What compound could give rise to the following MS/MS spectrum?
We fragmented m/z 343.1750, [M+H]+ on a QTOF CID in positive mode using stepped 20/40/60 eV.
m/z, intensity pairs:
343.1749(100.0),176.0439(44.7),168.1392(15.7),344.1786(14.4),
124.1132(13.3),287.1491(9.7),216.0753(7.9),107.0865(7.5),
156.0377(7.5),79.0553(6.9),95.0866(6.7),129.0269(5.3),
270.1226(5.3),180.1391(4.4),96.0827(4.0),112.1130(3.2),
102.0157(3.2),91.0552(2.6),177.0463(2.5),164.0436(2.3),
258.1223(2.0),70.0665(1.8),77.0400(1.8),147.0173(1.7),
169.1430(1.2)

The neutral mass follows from [M+H]+ as 343.1750 - 1.0073 = 342.1677 Da.
Formula: C16H21F3N4O, +2.9 ppm, RDBE 7 (one of 47 candidates at 10 ppm).
What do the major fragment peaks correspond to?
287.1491 C13H18F3N4+, loss of C3H4O
270.1226 C13H15F3N3+, loss of C3H7NO
216.0753 C9H9F3N3+, loss of C7H13NO
176.0439 C6H5F3N3+, loss of C10H17NO
168.1392 C10H18NO+, loss of C6H4F3N3
124.1132 C8H14N+, loss of C8H8F3N3O
95.0866 C7H11+, loss of C9H11F3N4O
Assigned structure CCC(=O)N1CCCC1C1CCCN1c1nccc(C(F)(F)F)n1; molecular formula C16H21F3N4O.
Positional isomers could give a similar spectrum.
